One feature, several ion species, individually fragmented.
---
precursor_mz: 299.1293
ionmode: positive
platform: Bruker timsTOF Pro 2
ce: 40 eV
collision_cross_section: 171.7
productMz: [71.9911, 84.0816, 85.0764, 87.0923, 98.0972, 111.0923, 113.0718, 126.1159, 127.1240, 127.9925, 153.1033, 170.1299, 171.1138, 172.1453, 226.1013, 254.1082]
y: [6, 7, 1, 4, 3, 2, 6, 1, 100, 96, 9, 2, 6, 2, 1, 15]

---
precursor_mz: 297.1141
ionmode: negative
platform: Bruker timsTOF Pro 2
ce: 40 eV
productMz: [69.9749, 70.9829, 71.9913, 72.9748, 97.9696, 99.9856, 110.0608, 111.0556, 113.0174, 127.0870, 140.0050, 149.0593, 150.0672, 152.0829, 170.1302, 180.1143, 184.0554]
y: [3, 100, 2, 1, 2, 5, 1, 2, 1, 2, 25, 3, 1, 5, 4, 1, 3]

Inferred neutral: 298.1220 from 299.1293 as [M+H]+, 298.1214 from 297.1141 as [M-H]-
1. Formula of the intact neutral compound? C11H18N6O2S
2. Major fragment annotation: from the [M+H]+ precursor, 254.1082 C10H16N5OS+, 153.1033 C8H13N2O+, 127.9925 C3H2N3OS+, 127.1240 C7H15N2+, 84.0816 C5H10N+
3. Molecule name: 4-(1-carbamoyl-1-methylethyl)-N-(1,2,3-thiadiazol-5-yl)piperazine-1-carboxamide
4. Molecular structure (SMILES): CC(C)(C(N)=O)N1CCN(C(=O)Nc2cnns2)CC1
